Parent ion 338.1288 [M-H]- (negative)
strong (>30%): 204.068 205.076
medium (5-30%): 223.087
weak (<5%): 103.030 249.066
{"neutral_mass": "339.1372", "candidate_formulas": "C12H15F2N9O (-2.0 ppm), C22H17N3O (-3.2 ppm), C14H24ClF2N3S (+3.9 ppm); 22 CHNOPSFCl formulas within 5 ppm", "formula": "C22H17N3O", "rdbe": "16", "smiles": "Cc1cccc(NC(=O)c2cc(-c3ccncc3)nc3ccccc23)c1", "instrument": "Orbitrap ID-X", "collision_energy": "60% (normalized)"}
